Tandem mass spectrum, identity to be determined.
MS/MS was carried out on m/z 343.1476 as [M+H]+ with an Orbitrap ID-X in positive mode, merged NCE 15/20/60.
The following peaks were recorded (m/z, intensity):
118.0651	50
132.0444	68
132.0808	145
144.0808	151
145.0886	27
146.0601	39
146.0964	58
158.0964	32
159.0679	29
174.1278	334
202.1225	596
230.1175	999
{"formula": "C19H22N2O2S", "name": "2-(2-OXO-2,3,4,5-TETRAHYDRO-1H-1-BENZAZEPIN-1-YL)-N-[(THIOPHEN-2-YL)METHYL]BUTANAMIDE", "smiles": "CCC(C(=O)NCc1cccs1)N1C(=O)CCCc2ccccc21"}
